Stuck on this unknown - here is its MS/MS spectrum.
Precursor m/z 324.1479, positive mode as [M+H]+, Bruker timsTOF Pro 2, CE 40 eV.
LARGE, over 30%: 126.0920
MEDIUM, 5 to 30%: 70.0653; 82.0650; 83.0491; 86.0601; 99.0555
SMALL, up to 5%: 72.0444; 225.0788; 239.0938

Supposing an [M+H]+ ion, M works out to 324.1479 - 1.0073 = 323.1406 Da.
35 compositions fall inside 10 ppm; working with C16H22ClN3O2 (+1.8 ppm; RDBE 7).
Main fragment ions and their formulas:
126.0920 C7H12NO+, loss of C9H11ClN2O
99.0555 C4H7N2O+, loss of C12H16ClNO
86.0601 C4H8NO+, loss of C12H15ClN2O
83.0491 C5H7O+, loss of C11H16ClN3O
82.0650 C5H8N+, loss of C11H15ClN2O2
72.0444 C3H6NO+, loss of C13H17ClN2O
70.0653 C4H8N+, loss of C12H15ClN2O2
Explained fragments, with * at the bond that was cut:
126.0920 *CCNC(=O)CC(*)(C)C
86.0601 *CCNC(=O)C*
83.0491 *C(=O)CC(*)(C)C
Verdict: Cc1cc(Cl)ccc1NC(=O)CN1CCNC(=O)CC1(C)C (formula C16H22ClN3O2).
